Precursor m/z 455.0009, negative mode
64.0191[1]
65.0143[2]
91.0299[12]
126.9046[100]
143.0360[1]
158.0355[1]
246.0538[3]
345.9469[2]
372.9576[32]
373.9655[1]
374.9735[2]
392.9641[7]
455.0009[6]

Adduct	[M-H]-
Formula	C16H14FIN4O3
Precursor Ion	C16H13FIN4O3-
Class	Imidazopyridines
Smiles	O=C(NOCCO)c1ccc2cncn2c1Nc1ccc(I)cc1F
Instrument	Orbitrap ID-X, MSn scans merged into one pseudo-MS2
Collision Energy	NCE 20/30/40/60 merged
